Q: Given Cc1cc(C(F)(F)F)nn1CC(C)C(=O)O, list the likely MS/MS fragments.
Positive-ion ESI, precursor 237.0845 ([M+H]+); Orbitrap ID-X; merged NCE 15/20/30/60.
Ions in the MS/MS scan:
above 30% of base peak: 237.085 [C9H12F3N2O2+] / 219.074 [C9H10F3N2O+] / 69.033 [C4H5O+]
5-30%: 191.079 [C8H10F3N2+] / 184.076 / 41.038 [C3H5+]
below 5%: 152.989
